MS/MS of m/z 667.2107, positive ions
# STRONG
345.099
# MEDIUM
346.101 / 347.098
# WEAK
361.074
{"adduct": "[2M+Na]+", "formula": "C14H18N4O3S", "fragments": "345.099 C14H18N4NaO3S+", "rdbe": "8", "instrument": "Bruker timsTOF Pro 2", "collision_energy": "20 eV", "ccs": "245.0"}
